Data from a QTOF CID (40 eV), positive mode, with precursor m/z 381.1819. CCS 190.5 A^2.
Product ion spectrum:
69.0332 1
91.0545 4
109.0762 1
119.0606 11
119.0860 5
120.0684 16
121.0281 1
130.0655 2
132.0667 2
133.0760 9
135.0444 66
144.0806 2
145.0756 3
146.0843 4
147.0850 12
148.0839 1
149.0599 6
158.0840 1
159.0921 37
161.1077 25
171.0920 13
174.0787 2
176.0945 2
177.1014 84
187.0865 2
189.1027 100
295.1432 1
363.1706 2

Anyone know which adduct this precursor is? [M+H]+
Candidate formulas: C22H24N2O4 (+2.7 ppm), C17H25ClN6O2 (+4.9 ppm), C14H23F3N6O3 (-9.9 ppm); 82 CHNOPSFCl formulas within 10 ppm
Empirical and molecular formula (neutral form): C22H24N2O4
What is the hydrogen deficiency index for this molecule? 12
Assigned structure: c1(OCC(=O)Nc2ccccc2N2CCCC2=O)cccc2c1OC(C)(C)C2
